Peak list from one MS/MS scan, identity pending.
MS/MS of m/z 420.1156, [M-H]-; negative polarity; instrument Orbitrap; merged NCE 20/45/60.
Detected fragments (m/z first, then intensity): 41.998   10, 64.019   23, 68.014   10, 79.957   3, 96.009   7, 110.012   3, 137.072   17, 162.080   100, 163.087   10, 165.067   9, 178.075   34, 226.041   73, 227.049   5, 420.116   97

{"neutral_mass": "421.1227", "precursor_ion": "C20H23ClN3O3S-", "fragments": "163.087 C9H11N2O-, 137.072 C7H9N2O-, 68.014 C3H2NO-, 64.019 C4H2N-, 41.998 CNO-", "formula": "C20H24ClN3O3S", "groups": "amide, sulfonamide, benzene ring, pyrrolidine, aryl chloride", "smiles": "O=C(c1cc(S(=O)(=O)N2CCCC2Cc2ccccc2Cl)c[nH]1)N1CCCC1"}
